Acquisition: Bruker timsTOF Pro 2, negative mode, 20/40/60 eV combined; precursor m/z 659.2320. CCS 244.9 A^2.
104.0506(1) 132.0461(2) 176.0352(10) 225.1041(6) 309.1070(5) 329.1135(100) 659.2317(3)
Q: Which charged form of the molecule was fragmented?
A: [2M-H]-
Q: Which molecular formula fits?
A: C15H17F3N2O3
Q: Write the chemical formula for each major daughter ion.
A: 176.0352 C9H6NO3-
Q: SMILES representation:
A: c1ccc(CNC(=O)N2CCCC(C(F)(F)F)C2)cc1C(=O)O
